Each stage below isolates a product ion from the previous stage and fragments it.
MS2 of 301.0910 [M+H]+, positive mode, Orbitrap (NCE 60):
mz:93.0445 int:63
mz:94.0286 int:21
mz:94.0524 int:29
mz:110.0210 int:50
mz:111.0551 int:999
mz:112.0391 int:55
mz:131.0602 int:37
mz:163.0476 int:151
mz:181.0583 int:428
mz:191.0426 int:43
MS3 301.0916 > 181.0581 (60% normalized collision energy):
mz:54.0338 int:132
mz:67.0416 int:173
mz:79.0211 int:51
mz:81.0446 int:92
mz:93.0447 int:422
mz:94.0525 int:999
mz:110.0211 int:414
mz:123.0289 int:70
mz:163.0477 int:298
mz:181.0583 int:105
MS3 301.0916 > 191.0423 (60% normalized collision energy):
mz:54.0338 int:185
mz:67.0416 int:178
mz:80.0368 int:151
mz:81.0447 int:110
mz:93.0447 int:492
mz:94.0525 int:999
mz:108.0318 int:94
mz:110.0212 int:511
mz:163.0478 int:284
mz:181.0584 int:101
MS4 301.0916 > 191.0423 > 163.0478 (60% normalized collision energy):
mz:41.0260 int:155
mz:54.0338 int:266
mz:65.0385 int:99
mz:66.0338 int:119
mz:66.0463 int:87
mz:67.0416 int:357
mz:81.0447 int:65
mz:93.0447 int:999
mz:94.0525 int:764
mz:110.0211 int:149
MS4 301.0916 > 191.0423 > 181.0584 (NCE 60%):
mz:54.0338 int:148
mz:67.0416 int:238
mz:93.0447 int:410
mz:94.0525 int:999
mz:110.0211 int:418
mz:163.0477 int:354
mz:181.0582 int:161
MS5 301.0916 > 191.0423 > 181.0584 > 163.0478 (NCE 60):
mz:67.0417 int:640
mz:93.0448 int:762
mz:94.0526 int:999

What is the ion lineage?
C12H12F3N4O2+ -(C5H6N2O)-> C7H6F3N2O+ -(CO)-> C6H6F3N2+
Question: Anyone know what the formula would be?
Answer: C12H11F3N4O2
Question: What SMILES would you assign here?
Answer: O=C(Cc1ccn(CC(F)(F)F)n1)Nc1ncccc1O
